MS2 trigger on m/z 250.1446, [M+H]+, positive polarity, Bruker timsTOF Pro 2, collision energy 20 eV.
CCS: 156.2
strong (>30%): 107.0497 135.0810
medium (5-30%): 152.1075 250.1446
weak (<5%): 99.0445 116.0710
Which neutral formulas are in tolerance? C14H19NO3 (+3.3 ppm), C12H16FN5 (-6.6 ppm), C9H20ClN5O (+6.8 ppm), C8H20N5O2P (+7.5 ppm); 8 CHNOPSFCl formulas within 10 ppm. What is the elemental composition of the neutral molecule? C14H19NO3. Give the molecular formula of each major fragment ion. 152.1075 C9H14NO+; 135.0810 C9H11O+; 107.0497 C7H7O+. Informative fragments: 107.0497 = hydroxybenzyl. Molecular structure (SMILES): CC(Cc1ccc(O)cc1)NC(=O)C1CCOC1.
